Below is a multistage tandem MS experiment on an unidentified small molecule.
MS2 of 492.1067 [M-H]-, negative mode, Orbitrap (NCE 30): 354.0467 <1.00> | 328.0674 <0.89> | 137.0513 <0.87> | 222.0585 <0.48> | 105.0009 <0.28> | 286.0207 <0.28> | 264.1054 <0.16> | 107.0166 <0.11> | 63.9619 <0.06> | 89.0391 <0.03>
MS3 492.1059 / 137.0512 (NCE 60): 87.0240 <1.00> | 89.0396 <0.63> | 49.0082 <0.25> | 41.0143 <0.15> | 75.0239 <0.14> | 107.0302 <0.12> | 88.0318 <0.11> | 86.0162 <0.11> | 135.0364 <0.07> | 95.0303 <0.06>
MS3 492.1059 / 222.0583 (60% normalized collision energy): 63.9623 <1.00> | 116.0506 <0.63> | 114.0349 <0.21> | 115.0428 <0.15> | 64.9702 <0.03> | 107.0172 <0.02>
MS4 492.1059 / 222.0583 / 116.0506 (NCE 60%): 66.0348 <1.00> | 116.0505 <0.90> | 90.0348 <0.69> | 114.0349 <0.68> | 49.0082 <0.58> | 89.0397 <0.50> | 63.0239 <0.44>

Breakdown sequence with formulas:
C22H23FN3O5S2-, minus C15H17NO5S2 gives C7H6FN2-
C22H23FN3O5S2-, minus C11H11FN2O3S gives C11H12NO2S-
formula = C22H24FN3O5S2
smiles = CCCS(=O)(=O)c1c(S(=O)(=O)CCC)c2ccccn2c1C(=O)NN=Cc1cccc(F)c1
name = N'-(3-fluorobenzylidene)-1,2-bis(propylsulfonyl)-3-indolizinecarbohydrazide
